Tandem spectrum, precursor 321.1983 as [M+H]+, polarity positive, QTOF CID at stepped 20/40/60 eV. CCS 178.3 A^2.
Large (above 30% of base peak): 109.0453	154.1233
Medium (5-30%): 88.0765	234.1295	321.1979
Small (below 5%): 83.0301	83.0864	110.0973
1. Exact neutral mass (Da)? 320.1900
2. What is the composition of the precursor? C18H26FN2O2+
3. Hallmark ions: 109.0453 = fluorobenzyl
4. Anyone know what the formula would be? C18H25FN2O2
5. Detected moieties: amide, tertiary amine, benzene ring, morpholine, aryl fluoride
6. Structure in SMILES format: O=C(CC1(N2CCOCC2)CCCC1)NCc1ccc(F)cc1
